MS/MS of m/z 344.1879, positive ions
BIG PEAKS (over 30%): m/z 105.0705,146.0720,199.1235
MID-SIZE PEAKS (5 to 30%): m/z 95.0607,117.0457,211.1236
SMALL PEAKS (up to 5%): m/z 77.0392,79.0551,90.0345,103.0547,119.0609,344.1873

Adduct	[M+H]+
Formula	C21H21N5
Fragments	211.1236 C14H15N2+; 199.1235 C13H15N2+; 146.0720 C8H8N3+; 105.0705 C8H9+; 95.0607 C5H7N2+
Smiles	c12ncn(CCc3ccccc3)c1CCN(c1cc(C#N)cc(C)n1)C2
Instrument	Bruker timsTOF Pro 2
Collision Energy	40 eV
Ccs	185.6
